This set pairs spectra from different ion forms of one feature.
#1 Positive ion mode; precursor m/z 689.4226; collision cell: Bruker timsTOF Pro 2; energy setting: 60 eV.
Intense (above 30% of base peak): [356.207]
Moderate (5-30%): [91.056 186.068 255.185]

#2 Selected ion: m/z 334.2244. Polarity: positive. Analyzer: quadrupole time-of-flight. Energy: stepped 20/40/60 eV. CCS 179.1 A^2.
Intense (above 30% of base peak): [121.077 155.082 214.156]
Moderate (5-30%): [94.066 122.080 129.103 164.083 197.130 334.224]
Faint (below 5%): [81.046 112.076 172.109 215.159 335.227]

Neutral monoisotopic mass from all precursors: 333.2167 from 689.4226 as [2M+Na]+, 333.2171 from 334.2244 as [M+H]+.
Formula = C17H27N5O2
Fragments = from the [M+H]+ precursor, 214.156 C10H20N3O2+; 197.130 C10H17N2O2+; 164.083 C8H10N3O+; 155.082 C7H11N2O2+; 121.077 C7H9N2+
Smiles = n1ccc2n1CCCC2NC(=O)N1CC(N2CCOCC2)CC1C
Name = 2-methyl-4-(morpholin-4-yl)-N-{4H,5H,6H,7H-pyrazolo[1,5-a]pyridin-4-yl}pyrrolidine-1-carboxamide
